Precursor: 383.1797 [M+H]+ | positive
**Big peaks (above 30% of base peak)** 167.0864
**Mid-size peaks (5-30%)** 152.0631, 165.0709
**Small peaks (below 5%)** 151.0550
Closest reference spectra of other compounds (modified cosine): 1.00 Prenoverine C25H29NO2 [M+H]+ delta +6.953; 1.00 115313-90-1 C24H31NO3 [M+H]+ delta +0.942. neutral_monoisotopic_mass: 382.1715. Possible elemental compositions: C17H29F3N2S2 (0.0 ppm), C22H26N2O2S (+2.4 ppm), C9H22F4N8O4 (+6.3 ppm); 90 CHNOPSFCl formulas within 10 ppm. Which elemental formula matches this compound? C22H26N2O2S. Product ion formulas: 167.0864 C13H11+; 165.0709 C13H9+. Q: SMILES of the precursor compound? c1ccccc1C(SCC(=O)NCCC(=O)N1CCCC1)c1ccccc1. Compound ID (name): 2-[(diphenylmethyl)sulfanyl]-N-[3-oxo-3-(pyrrolidin-1-yl)propyl]acetamide. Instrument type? Bruker timsTOF Pro 2. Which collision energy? stepped 20/40/60 eV. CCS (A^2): 194.5.
